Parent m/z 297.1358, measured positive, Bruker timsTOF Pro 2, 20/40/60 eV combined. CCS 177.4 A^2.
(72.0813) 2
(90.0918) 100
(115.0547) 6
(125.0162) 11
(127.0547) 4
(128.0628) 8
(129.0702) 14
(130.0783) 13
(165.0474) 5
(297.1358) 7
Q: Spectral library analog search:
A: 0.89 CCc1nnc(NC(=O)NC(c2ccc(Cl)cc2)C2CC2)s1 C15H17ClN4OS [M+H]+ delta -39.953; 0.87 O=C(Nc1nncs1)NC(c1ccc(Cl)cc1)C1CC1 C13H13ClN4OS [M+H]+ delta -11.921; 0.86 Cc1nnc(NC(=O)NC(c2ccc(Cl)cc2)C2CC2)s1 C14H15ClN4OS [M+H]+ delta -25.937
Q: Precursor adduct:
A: [M+H]+
Q: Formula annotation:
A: C15H21ClN2O2
Q: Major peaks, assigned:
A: 165.0474 C10H10Cl+, 130.0783 C10H10+, 129.0702 C10H9+, 128.0628 C10H8+, 127.0547 C10H7+, 125.0162 C7H6Cl+, 115.0547 C9H7+, 90.0918 C4H12NO+
Q: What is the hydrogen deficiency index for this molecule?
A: 6
Q: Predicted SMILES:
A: CCC(CO)NC(=O)NC1CC(c2ccc(Cl)cc2)C1
